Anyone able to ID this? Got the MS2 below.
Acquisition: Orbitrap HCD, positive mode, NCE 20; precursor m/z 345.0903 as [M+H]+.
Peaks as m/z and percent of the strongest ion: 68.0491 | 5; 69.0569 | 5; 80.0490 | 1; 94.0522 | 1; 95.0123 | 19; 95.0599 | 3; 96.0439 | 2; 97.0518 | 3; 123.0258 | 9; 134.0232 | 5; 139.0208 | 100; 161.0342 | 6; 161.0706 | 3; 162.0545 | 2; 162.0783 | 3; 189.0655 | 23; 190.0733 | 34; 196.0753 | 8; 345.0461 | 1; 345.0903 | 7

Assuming [M+H]+, what neutral mass results? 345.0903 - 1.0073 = 344.0830 Da.
56 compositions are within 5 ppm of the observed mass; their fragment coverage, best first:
C17H16N2O4S -0.2 ppm, 100%
C12H17ClN6O2S +2.3 ppm, 100%
C11H17N6O3PS +2.8 ppm, 100%
C10H16N8O2S2 -2.2 ppm, 97%
Tied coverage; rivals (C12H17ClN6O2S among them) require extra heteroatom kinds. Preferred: C17H16N2O4S, -0.2 ppm, RDBE 11.
Product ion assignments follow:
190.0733 C10H10N2O2+, loss of C7H7O2S
189.0655 C10H9N2O2+, loss of C7H8O2S
162.0783 C9H10N2O+, loss of C8H7O3S
161.0342 C8H5N2O2+, loss of C9H12O2S
139.0208 C7H7OS+, loss of C10H10N2O3
134.0232 C7H4NO2+, loss of C10H13NO2S
ID: c1(S(=O)(=O)c2nc(-c3ccco3)oc2NC2CC2)ccc(C)cc1  FORMULA: C17H16N2O4S
